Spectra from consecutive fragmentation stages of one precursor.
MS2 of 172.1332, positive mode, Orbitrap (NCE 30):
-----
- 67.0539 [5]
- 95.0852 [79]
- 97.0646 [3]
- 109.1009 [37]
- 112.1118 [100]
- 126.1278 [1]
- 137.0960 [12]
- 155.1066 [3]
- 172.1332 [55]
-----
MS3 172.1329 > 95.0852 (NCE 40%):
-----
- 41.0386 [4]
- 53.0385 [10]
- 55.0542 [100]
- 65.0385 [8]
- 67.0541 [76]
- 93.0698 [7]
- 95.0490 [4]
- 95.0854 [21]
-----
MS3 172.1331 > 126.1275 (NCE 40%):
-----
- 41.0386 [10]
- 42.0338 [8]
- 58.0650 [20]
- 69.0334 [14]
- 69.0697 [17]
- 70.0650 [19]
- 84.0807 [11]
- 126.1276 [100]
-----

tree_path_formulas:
C9H18NO2+ -(C2H7NO2)-> C7H11+
C9H18NO2+ -(CH2O2)-> C8H16N+
Q: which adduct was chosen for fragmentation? [M+H]+
What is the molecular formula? C9H17NO2
Compound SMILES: CC1(C)CCC(C)(CC(=O)O)N1
